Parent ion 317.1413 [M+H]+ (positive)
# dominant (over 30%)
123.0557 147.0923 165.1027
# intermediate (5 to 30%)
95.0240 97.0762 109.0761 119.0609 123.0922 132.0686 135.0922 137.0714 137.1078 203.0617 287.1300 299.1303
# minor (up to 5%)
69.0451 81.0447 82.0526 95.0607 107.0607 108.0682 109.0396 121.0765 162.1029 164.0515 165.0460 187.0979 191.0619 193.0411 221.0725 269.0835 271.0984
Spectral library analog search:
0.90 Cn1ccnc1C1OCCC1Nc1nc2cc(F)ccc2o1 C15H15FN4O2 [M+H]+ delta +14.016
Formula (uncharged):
C16H17FN4O2
Product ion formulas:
165.1027 C9H13N2O+; 137.0714 C7H9N2O+; 123.0557 C6H7N2O+
Connectivity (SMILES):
CCn1ccnc1C1OCCC1Nc1nc2cc(F)ccc2o1
Which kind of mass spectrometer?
Bruker timsTOF Pro 2
Which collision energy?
40 eV
CCS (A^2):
170.1
